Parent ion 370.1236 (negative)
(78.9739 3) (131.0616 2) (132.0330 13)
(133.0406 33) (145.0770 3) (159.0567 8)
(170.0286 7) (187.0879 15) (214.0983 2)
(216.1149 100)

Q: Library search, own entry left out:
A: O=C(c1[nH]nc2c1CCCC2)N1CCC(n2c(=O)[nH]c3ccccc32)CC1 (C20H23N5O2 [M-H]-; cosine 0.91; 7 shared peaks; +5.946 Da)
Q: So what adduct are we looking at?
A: [M-H]-
Q: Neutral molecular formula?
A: C19H21N3O3S
Q: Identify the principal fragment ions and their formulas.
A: 216.1149 C12H14N3O-; 187.0879 C11H11N2O-; 159.0567 C9H7N2O-; 133.0406 C7H5N2O-; 132.0330 C7H4N2O-
Q: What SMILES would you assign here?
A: O=c1[nH]c2ccccc2n1C1CCN(S(=O)(=O)Cc2ccccc2)CC1
Q: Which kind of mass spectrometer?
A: Bruker timsTOF Pro 2
Q: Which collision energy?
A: 40 eV
Q: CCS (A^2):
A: 185.1
